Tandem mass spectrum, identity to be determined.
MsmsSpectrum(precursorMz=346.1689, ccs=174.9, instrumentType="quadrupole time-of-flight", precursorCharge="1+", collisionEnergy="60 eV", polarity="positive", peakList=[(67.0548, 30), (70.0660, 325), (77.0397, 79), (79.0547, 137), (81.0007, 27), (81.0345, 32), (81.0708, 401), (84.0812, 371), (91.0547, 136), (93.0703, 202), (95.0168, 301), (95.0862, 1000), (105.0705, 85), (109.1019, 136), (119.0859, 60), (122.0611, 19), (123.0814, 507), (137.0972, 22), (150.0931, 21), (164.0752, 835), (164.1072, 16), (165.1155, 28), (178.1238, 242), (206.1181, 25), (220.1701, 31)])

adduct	[M+H]+
formula	C16H27NO5S
smiles	S(C)(=O)(=O)CC1CCCN1C(=O)CC1(CC(=O)O)CCCCC1
